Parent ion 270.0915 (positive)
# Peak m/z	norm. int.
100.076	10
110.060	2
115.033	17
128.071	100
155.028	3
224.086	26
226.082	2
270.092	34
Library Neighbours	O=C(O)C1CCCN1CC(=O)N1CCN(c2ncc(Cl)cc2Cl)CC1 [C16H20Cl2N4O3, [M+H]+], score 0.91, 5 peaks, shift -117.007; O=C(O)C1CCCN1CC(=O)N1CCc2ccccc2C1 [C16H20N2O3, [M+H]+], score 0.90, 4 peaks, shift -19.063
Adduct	[M+H]+
Formula	C11H15N3O3S
Neutral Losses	CH2O2 (formic acid (or H2O + CO)) to 224.086
Smiles	Cc1csc(NC(=O)CN2CCCC2C(=O)O)n1
Instrument	Bruker timsTOF Pro 2
Collision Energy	20 eV
Ccs	157.0
